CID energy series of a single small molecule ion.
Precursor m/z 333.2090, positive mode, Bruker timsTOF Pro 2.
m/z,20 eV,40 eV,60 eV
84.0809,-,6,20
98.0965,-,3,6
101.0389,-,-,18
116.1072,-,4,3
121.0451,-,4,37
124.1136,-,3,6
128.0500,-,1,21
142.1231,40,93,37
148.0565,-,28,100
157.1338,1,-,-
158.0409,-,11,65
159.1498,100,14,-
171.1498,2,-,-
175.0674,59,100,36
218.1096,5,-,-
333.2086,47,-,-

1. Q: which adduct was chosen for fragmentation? [M+H]+
2. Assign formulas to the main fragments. 175.0674 C10H8FN2+; 159.1498 C8H19N2O+; 158.0409 C10H5FN+; 142.1231 C8H16NO+; 128.0500 C9H6N+; 84.0809 C5H10N+
3. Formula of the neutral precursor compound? C18H25FN4O
4. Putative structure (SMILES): CC1CN(CCNCc2c[nH]nc2-c2ccc(F)cc2)CC(C)O1
5. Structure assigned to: [2-(2,6-dimethylmorpholin-4-yl)ethyl]({[3-(4-fluorophenyl)-1H-pyrazol-4-yl]methyl})amine
